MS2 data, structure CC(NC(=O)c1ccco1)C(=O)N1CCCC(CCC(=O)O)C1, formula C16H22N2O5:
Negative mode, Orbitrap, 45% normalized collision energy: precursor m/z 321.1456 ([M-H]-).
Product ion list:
156.102 <1.00> C8H14NO2-
209.129 <0.30> C11H17N2O2-
41.998 <0.27> CNO-
79.018 <0.21> C5H3O-
164.035 <0.20> C8H6NO3-
67.018 <0.16> C4H3O-
94.029 <0.08> C5H4NO-
113.035 <0.06> C4H5N2O2-
181.134 <0.06> C10H17N2O-
181.098 <0.05> C9H13N2O2-
194.106 <0.04> C10H14N2O2-
253.119 <0.03> C12H17N2O4-
120.045 <0.03> C7H6NO-
138.092 <0.02> C8H12NO-
41.003 <0.02> C2HO-
49.008 <0.02> C4H-
